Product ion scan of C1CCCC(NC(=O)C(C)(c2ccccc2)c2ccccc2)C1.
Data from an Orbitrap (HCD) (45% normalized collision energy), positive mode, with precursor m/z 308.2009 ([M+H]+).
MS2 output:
55.0539/14 = C4H7+
83.0851/11 = C6H11+
98.0960/6 = C6H12N+
103.0538/19 = C8H7+
120.0804/100 = C8H10N+
131.0488/4 = C9H7O+
148.0754/60 = C9H10NO+
181.1011/41 = C14H13+
202.1590/18 = C14H20N+
209.0961/3 = C15H13O+
226.1227/5 = C15H16NO+
308.2019/3 = C21H26NO+
